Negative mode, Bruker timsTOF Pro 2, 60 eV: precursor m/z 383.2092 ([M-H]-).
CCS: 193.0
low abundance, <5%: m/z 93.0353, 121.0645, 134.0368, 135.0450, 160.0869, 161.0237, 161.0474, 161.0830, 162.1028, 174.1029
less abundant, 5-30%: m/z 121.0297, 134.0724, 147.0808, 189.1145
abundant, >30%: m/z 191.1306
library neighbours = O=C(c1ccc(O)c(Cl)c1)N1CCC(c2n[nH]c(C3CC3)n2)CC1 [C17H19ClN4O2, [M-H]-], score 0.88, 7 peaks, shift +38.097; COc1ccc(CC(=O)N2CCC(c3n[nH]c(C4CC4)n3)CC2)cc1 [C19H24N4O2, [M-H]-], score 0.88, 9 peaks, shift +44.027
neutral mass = 384.2161
formula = C21H28N4O3
precursor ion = C21H27N4O3-
fragments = 191.1306 C10H15N4-; 189.1145 C10H13N4-; 147.0808 C10H11O-; 134.0724 C7H8N3-; 121.0297 C7H5O2-
groups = amide, methoxy, benzene ring, piperidine
smiles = COc1ccc(OC)c(CCC(=O)N2CCC(c3n[nH]c(C4CC4)n3)CC2)c1
